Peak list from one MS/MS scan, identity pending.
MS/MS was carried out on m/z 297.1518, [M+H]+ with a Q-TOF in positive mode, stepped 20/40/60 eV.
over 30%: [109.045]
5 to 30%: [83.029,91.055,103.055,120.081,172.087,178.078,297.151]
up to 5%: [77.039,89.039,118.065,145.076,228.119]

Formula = C17H17FN4
Smiles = Fc1ccc(CNC(Cn2cncn2)c2ccccc2)cc1
Name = [(4-fluorophenyl)methyl][1-phenyl-2-(1H-1,2,4-triazol-1-yl)ethyl]amine
